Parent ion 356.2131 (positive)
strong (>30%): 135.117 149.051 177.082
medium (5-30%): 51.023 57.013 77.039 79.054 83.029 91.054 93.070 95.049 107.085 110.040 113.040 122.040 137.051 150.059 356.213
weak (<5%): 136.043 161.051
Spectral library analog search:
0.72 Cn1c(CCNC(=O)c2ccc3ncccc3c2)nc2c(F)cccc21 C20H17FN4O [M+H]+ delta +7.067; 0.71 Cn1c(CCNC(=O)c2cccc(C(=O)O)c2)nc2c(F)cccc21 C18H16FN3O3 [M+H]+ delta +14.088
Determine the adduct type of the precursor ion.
[M+H]+
Candidate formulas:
C14H34N3O3PS (-0.1 ppm), C21H26FN3O (-0.5 ppm), C12H29N5O7 (-2.5 ppm); 16 CHNOPSFCl formulas within 5 ppm
Q: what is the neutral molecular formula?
C21H26FN3O
Single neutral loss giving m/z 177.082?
C11H17NO
What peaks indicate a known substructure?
77.039 = phenyl
Groups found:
amide, benzene ring, imidazole, aryl fluoride
Which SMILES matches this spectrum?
Cn1c(CCNC(=O)C23CC4CC(CC(C4)C2)C3)nc2ccc(F)cc21
Instrument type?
Orbitrap ID-X, MSn scans merged into one pseudo-MS2
Collision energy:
stepped or merged NCE 20/40/45/60
